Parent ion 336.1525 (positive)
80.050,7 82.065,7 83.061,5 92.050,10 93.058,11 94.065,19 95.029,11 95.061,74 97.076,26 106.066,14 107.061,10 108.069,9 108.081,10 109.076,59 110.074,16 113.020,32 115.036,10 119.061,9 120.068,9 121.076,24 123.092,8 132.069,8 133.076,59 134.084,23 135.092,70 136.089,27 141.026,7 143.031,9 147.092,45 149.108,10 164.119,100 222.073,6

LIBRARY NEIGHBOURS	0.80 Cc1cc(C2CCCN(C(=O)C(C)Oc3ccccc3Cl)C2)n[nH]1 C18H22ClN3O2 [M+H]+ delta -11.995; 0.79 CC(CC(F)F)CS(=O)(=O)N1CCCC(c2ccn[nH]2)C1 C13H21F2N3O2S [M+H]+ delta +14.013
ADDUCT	[M+H]+
NEUTRAL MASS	335.1445
FORMULA	C17H19F2N3O2
SMILES	Cc1cc(C2CCCN(C(=O)COc3ccc(F)c(F)c3)C2)[nH]n1
NAME	2-(3,4-difluorophenoxy)-1-[3-(3-methyl-1H-pyrazol-5-yl)piperidin-1-yl]ethan-1-one
INSTRUMENT	Bruker timsTOF Pro 2
COLLISION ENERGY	60 eV
CCS	165.1
